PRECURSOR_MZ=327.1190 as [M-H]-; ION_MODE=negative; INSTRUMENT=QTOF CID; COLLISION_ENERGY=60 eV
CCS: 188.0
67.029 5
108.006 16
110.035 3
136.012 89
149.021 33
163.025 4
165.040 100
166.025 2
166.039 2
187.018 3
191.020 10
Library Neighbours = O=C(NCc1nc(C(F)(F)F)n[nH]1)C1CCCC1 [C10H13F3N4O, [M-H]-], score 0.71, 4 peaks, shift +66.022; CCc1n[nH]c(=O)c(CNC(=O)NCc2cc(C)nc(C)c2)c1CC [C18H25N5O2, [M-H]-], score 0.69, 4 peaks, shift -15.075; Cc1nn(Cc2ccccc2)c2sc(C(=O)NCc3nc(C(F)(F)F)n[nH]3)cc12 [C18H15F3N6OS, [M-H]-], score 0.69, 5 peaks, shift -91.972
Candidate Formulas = C13H15F3N6O (+1.0 ppm), C12H25O8P (-7.4 ppm), C12H25FN2O3S2 (-8.5 ppm); 60 CHNOPSFCl formulas within 10 ppm
Formula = C13H15F3N6O
Smiles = O=C(NCc1nc(C(F)(F)F)n[nH]1)c1ccnn1C1CCCC1
Name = 1-cyclopentyl-N-{[3-(trifluoromethyl)-1H-1,2,4-triazol-5-yl]methyl}-1H-pyrazole-5-carboxamide
